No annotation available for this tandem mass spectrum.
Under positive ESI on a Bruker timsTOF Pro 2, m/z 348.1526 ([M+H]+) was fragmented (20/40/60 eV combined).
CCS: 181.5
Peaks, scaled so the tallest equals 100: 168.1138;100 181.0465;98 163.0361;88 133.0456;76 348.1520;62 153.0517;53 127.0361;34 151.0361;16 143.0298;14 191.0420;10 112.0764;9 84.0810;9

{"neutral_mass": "347.1445", "precursor_ion": "C18H20F2N3O2+", "fragments": "181.0465 C10H7F2O+, 163.0361 C10H5F2+, 153.0517 C9H7F2+, 151.0361 C9H5F2+, 127.0361 C7H5F2+, 112.0764 C6H10NO+, 84.0810 C5H10N+", "diagnostic_ions": "84.0810 = tetrahydropyridinium (piperidine type)", "formula": "C18H19F2N3O2", "rdbe": "10", "groups": "amide, benzene ring, piperidine, aryl fluoride", "smiles": "c1cc(F)c(F)c(C2CC2C(=O)N2CCC(c3nc(C)no3)CC2)c1", "name": "1-[2-(2,3-difluorophenyl)cyclopropanecarbonyl]-4-(3-methyl-1,2,4-oxadiazol-5-yl)piperidine"}
